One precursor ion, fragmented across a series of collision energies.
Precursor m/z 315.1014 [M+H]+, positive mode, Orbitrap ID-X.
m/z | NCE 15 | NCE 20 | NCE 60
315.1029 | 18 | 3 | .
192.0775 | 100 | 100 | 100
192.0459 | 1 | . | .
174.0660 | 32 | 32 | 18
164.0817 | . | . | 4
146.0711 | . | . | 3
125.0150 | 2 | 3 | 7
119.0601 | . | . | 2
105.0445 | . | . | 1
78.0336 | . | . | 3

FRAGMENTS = 174.0660 C9H8N3O+
FORMULA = C16H15ClN4O
SMILES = c1(C)cc(C)n2ncc(C(=O)NCc3ccc(Cl)cc3)c2n1
